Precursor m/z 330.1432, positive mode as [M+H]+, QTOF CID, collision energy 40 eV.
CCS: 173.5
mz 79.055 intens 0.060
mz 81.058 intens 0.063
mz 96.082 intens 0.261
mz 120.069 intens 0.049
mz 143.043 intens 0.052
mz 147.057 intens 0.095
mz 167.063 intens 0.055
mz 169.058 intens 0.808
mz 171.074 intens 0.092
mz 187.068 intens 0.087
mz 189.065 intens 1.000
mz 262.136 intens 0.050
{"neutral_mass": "329.1351", "candidate_formulas": "C17H22ClF2NO (+0.4 ppm), C8H18F3N9S (+0.4 ppm), C12H28ClN3OS2 (-0.9 ppm), C15H18F3N3O2 (+2.5 ppm); 50 CHNOPSFCl formulas within 10 ppm", "formula": "C15H18F3N3O2", "fragments": "189.065 C8H8F3N2+; 96.082 C6H10N+; 81.058 C5H7N+; 79.055 C6H7+", "smiles": "O=C(C1CCc2[nH]nc(C(F)(F)F)c2C1)N1CC(O)(C2CC2)C1"}
